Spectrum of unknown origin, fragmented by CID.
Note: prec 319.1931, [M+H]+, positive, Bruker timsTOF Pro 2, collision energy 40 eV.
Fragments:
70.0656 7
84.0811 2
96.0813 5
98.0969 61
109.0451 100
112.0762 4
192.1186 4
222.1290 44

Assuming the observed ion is [M+H]+, M is 319.1931 - 1.0073 = 318.1858 Da.
Of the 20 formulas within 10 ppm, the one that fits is C17H23FN4O (+0.7 ppm, RDBE 8).
Peak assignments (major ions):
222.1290 C13H17FNO+, loss of C4H7N3
109.0451 C7H6F+, loss of C10H18N4O; fluorobenzyl
98.0969 C6H12N+, loss of C11H12FN3O
96.0813 C6H10N+, loss of C11H14FN3O
70.0656 C4H8N+, loss of C13H16FN3O
The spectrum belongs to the C17H23FN4O compound Cc1nnc(CN2CCCC(OCc3ccccc3F)C2)n1C.
